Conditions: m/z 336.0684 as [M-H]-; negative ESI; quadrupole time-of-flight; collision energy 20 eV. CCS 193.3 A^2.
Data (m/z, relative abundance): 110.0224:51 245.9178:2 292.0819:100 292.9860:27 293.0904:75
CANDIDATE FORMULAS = C16H13F2NO5 (-1.5 ppm), C15H11N7OS (+3.3 ppm), C9H13ClF5N5O (+8.3 ppm); 90 CHNOPSFCl formulas within 10 ppm
FORMULA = C16H13F2NO5
SMILES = O=C(O)c1coc(C(=O)NC2CCOC2c2ccc(F)c(F)c2)c1
